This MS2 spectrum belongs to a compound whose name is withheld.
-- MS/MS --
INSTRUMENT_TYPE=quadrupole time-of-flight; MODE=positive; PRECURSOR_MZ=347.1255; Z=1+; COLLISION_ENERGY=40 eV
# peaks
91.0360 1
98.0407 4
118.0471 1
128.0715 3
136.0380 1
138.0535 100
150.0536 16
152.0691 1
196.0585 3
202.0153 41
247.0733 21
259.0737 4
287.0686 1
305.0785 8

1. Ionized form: [M+H]+
2. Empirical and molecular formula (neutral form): C12H21F3N2O4S
3. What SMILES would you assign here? CC(C)OCC(=O)N1CC(C(F)(F)F)C(S(=O)(=O)N(C)C)C1
